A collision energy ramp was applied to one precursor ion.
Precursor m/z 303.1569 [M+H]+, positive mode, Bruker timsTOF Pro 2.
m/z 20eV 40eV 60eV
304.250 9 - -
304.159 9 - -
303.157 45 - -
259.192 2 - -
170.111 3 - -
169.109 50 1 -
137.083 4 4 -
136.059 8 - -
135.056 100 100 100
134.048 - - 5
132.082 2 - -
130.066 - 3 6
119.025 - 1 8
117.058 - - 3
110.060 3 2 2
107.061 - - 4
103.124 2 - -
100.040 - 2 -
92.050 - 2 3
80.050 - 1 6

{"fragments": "169.109 C7H13N4O+; 135.056 C7H7N2O+", "formula": "C14H18N6O2", "smiles": "Cc1cc(NC(=O)N2CC(OC)C(c3c[nH]nn3)C2)ccn1"}
